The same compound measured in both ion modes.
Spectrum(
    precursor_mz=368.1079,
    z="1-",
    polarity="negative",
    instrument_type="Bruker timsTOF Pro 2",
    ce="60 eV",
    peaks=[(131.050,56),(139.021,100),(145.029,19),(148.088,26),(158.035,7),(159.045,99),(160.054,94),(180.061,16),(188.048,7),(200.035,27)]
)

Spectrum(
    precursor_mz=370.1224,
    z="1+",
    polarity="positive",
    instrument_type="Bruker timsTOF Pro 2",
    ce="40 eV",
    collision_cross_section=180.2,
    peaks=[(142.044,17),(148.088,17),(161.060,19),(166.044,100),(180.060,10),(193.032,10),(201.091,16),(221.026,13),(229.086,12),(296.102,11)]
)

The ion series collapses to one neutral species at 369.1152 from 368.1079 as [M-H]-; 369.1151 from 370.1224 as [M+H]+.
Question: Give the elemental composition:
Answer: C19H19N3O3S
Question: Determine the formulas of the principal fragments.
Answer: from the [M+H]+ precursor, 221.026 C11H9O3S+; 166.044 C7H8N3S+; 161.060 C10H9O2+; 148.088 C8H10N3+; 142.044 C5H8N3S+
Question: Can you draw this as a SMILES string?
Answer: Cc1c(O)ccc2c(CSc3nnc(C4CC4)n3CC=C)cc(=O)oc12
